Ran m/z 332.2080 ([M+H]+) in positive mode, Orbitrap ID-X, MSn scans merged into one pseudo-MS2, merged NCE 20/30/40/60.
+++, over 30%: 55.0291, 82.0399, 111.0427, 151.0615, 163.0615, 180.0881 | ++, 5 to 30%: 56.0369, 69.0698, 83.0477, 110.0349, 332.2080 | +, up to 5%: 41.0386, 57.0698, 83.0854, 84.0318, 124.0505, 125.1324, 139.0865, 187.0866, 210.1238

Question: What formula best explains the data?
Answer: C17H25N5O2
Question: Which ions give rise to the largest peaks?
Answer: 180.0881 C7H10N5O+, 163.0615 C7H7N4O+, 151.0615 C6H7N4O+
Question: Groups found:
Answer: amide
Question: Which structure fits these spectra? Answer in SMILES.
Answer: CC(C)C1CCC(C(=O)NCCc2nnc3c(=O)[nH]ccn23)CC1
